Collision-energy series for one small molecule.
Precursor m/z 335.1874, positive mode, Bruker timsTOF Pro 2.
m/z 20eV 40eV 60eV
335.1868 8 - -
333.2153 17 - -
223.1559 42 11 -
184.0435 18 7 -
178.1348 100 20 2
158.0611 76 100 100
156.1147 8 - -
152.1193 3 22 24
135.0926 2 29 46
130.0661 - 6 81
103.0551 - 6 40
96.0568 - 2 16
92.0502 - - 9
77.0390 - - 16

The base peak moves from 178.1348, C10H16N3+, at the lowest energy to 158.0611, C10H8NO+, at the highest.
ADDUCT: [M+H]+
FORMULA: C20H22N4O
SMILES: c1cccc2[nH]c(C)c(C(=O)N3CCN(c4cc(C)ccn4)CC3)c12
